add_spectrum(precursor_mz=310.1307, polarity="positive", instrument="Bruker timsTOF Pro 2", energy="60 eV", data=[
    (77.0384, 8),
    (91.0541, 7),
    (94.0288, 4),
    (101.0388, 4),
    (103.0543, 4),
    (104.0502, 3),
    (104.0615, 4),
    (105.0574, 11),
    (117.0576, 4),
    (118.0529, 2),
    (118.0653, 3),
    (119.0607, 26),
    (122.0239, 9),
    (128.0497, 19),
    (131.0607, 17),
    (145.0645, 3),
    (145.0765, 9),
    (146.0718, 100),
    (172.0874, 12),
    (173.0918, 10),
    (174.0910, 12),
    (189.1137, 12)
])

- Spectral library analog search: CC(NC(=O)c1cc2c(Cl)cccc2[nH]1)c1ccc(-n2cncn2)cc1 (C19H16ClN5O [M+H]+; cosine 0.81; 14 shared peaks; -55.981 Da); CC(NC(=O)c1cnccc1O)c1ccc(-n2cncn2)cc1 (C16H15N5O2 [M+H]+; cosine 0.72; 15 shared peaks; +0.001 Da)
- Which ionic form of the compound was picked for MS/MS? [M+H]+
- Possible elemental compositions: C11H18F3N5S (-0.3 ppm), C16H15N5O2 (+2.7 ppm), C12H21ClFN3O3 (-6.9 ppm), C11H15F4N5O (+7.0 ppm), C13H25ClNO3P (-8.5 ppm); 32 CHNOPSFCl formulas within 10 ppm
- Formula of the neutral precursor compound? C16H15N5O2
- Elucidated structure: CC(NC(=O)c1cccnc1O)c1ccc(-n2cncn2)cc1
